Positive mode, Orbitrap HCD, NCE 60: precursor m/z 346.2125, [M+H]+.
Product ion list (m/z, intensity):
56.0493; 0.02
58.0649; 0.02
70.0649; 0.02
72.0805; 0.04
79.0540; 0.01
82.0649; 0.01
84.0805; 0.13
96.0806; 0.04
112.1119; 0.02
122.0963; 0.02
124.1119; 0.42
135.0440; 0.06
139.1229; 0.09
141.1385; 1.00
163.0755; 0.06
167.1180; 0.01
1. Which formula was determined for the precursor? C19H28N3O3+
2. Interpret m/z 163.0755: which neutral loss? C9H17N3O
3. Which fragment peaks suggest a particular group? 70.0649 = pyrrolinium (proline/pyrrolidine immonium)
4. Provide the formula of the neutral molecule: C19H27N3O3
5. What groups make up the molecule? tertiary amine, urea, benzene ring, piperazine, pyrrolidine
6. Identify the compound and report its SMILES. CC1CN2CCCC2CN1C(=O)NCc1ccc2c(c1)OCCCO2
